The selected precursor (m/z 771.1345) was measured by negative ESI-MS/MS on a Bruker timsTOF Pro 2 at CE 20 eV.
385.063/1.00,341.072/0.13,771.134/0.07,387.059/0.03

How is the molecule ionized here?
[2M-H]-
Give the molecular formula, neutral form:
C16H19ClN2O5S
